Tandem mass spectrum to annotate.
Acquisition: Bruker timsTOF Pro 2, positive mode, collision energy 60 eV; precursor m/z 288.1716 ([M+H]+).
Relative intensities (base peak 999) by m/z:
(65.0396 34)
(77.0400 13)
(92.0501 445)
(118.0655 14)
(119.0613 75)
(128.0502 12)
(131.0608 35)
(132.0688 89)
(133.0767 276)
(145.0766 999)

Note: [M+H]+ assumed; M = 288.1716 - 1.0073 = 287.1643 Da.
The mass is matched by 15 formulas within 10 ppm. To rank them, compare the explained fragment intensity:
C16H21N3O2 +3.3 ppm, 98%
C7H23FN7O2P +2.9 ppm, 71%
C9H18FN9O +8.7 ppm, 47%
C9H21N9S +0.9 ppm, 45%
C11H19F2N7 -9.3 ppm, 45%
Fragment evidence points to C16H21N3O2; deviation +3.3 ppm, 8 rings plus double bonds.
Product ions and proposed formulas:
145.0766 C9H9N2+, loss of C7H13NO2
133.0767 C8H9N2+, loss of C8H13NO2
132.0688 C8H8N2+, loss of C8H14NO2
131.0608 C8H7N2+, loss of C8H15NO2
119.0613 C7H7N2+, loss of C9H15NO2
92.0501 C6H6N+, loss of C10H16N2O2
65.0396 C5H5+, loss of C11H17N3O2
Substructure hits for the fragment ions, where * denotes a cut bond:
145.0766 *CCc1nc2ccccc2[nH]1
133.0767 *Cc1nc2ccccc2[nH]1
132.0688 *Cc1nc2ccccc2[nH]1
131.0608 *Cc1nc2ccccc2[nH]1
Result: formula C16H21N3O2, SMILES CC1OCCCC1C(=O)NCCc1nc2ccccc2[nH]1
